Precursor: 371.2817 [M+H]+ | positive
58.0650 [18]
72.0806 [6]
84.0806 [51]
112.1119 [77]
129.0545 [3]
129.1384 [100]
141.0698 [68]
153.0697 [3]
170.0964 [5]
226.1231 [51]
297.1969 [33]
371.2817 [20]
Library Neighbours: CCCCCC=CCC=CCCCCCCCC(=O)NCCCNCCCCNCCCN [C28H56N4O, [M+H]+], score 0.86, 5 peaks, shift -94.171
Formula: C22H34N4O
Fragments: 141.0698 C11H9+; 129.1384 C7H17N2+; 112.1119 C7H14N+
Name: Naspm
Smiles: c1cccc2c(CC(=O)NCCCNCCCCNCCCN)cccc12
Instrument: Orbitrap ID-X
Collision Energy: merged NCE 20/30/60
